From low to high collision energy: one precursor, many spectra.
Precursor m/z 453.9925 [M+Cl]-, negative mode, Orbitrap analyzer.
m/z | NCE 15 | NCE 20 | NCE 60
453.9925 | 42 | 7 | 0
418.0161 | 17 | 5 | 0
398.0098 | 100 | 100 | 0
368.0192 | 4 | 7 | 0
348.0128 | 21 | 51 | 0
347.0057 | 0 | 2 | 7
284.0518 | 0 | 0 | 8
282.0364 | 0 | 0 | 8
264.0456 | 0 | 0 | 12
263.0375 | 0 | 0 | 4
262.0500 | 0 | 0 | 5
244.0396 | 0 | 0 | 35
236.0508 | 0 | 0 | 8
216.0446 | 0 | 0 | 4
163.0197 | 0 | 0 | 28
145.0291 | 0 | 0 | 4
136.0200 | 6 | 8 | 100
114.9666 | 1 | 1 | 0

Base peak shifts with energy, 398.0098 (C17H8F4NO4S-) first, then 136.0200 (C7H3FNO-) at the top of the ramp.
FRAGMENTS	418.0161 C17H9F5NO4S-; 398.0098 C17H8F4NO4S-; 163.0197 C9H4FO2-; 136.0200 C7H3FNO-
FORMULA	C17H10F5NO4S
CLASS	Organic oxygen compounds > Organooxygen compounds > Ethers
SMILES	N#Cc1cc(F)cc(Oc2ccc(S(=O)(=O)C(F)F)c3c2CC(F)(F)C3O)c1
NAME	(Rac)-PT2399
